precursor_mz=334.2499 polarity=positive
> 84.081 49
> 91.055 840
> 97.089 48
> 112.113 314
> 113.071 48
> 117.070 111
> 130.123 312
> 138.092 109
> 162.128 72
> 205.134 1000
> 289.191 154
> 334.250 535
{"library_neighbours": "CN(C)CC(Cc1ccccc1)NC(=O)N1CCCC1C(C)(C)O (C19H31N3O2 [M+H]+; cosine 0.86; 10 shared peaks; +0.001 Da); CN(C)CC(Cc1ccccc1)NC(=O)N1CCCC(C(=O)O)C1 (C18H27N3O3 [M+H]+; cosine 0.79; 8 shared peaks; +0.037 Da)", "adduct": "[M+H]+", "neutral_mass": "333.2416", "candidate_formulas": "C12H31N9S (+0.9 ppm), C17H36NO3P (-2.0 ppm), C18H36ClNO2 (-2.5 ppm), C19H31N3O2 (+3.0 ppm), C12H28FN9O (+7.6 ppm); 10 CHNOPSFCl formulas within 10 ppm", "formula": "C19H31N3O2", "smiles": "CN(C)C(CNC(=O)N1CCCC1C(C)(C)O)Cc1ccccc1", "name": "N-[2-(dimethylamino)-3-phenylpropyl]-2-(2-hydroxypropan-2-yl)pyrrolidine-1-carboxamide", "instrument": "Bruker timsTOF Pro 2", "collision_energy": "stepped 20/40/60 eV", "ccs": "185.4"}
